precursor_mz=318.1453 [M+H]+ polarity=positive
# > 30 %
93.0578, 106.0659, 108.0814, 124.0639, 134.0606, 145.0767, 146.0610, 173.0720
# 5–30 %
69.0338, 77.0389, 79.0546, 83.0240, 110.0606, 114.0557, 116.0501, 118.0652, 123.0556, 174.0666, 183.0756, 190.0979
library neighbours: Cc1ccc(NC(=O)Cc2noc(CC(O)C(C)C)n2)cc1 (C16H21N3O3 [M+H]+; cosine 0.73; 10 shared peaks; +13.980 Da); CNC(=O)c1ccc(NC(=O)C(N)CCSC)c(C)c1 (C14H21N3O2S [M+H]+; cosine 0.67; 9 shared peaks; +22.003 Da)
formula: C16H19N3O4
fragments: 146.0610 C9H8NO+, 134.0606 C8H8NO+, 124.0639 C6H8N2O+, 108.0814 C7H10N+, 106.0659 C7H8N+, 93.0578 C6H7N+, 83.0240 C3H3N2O+, 69.0338 C4H5O+
diagnostic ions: 77.0389 = phenyl
smiles: COC(=O)CC(C)c1nc(CC(=O)N(C)c2ccccc2)no1
instrument: Bruker timsTOF Pro 2
collision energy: 40 eV
ccs: 175.4
